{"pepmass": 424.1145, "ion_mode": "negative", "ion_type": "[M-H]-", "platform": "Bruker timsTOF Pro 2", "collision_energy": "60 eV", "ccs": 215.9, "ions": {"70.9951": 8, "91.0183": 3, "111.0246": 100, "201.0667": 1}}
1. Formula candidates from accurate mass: C16H28ClN3O4S2 (+1.9 ppm), C22H20FN3O3S (+2.0 ppm), C17H24ClF3N3O2P (-6.8 ppm), C13H23ClF3N3O7 (+9.7 ppm); 214 CHNOPSFCl formulas within 10 ppm
2. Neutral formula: C22H20FN3O3S
3. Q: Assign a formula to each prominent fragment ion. 111.0246 C6H4FO-, 91.0183 C6H3O-
4. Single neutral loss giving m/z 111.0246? C16H15N3O2S
5. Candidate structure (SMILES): Cc1nc(COc2ccc(F)cc2)sc1C(=O)Nc1ccccc1N1CCCC1=O
